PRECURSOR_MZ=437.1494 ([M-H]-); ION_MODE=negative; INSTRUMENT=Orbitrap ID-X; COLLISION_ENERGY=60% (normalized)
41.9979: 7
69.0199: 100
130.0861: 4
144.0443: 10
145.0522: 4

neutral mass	438.1571
candidate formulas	C22H23ClN6O2 (-1.0 ppm), C19H26N4O6S (-1.4 ppm), C17H23ClF4N6O (+2.0 ppm), C17H26ClF3N6S (-3.1 ppm), C14H30O15 (-4.1 ppm); 117 CHNOPSFCl formulas within 5 ppm
formula	C22H23ClN6O2
precursor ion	C22H22ClN6O2-
fragments	41.9979 CNO-
class	Indoles and derivatives / Indoles
name	3-(4-chlorophenyl)-N-[2-(5-methoxy-1H-indol-3-yl)ethyl]-4-(1H-tetrazol-1-yl)butanamide
smiles	O(C)c1ccc2[nH]cc(CCNC(=O)CC(Cn3cnnn3)c3ccc(Cl)cc3)c2c1
